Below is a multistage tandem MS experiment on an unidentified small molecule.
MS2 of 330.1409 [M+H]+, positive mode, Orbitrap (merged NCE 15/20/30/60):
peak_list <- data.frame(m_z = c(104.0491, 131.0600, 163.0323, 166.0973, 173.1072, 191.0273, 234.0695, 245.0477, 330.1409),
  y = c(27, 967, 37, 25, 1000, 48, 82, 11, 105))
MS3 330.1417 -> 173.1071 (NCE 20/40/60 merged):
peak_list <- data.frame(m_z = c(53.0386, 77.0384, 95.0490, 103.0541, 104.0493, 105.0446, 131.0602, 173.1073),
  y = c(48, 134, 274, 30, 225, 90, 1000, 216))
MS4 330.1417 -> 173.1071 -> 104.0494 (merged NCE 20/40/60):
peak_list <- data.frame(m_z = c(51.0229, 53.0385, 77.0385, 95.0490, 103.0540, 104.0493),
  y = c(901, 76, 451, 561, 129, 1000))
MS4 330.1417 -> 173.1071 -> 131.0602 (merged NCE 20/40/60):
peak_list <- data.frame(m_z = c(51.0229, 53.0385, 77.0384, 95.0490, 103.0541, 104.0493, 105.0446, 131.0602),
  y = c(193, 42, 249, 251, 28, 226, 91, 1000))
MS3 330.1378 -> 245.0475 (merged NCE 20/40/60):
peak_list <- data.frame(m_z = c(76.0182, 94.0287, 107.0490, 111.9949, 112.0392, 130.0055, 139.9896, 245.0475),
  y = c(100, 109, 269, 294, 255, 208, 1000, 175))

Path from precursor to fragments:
C18H18F2N3O+ -(C7H5F2NO)-> C11H13N2+ -(C3H6)-> C8H7N2+
{"formula": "C18H17F2N3O", "smiles": "CC(C)n1nc(CNC(=O)c2ccc(F)c(F)c2)c2ccccc21", "name": "3,4-DIFLUORO-N-{[1-(PROPAN-2-YL)-1H-INDAZOL-3-YL]METHYL}BENZAMIDE"}
